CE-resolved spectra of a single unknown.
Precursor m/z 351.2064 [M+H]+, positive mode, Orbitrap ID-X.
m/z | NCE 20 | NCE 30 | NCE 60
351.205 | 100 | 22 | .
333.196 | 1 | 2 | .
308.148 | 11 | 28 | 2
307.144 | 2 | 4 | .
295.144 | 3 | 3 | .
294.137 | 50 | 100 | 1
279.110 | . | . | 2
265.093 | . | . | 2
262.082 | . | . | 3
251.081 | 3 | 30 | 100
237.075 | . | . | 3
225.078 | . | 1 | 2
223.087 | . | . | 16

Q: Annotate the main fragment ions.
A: 294.137 C18H18N2O2+; 251.081 C15H11N2O2+; 223.087 C14H11N2O+
Q: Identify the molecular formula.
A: C22H26N2O2
Q: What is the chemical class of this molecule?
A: Anthraquinones
Q: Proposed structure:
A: CCCCNc1ccc(NCCCC)c2c1C(=O)c1ccccc1C2=O
Q: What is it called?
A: Solvent blue 35
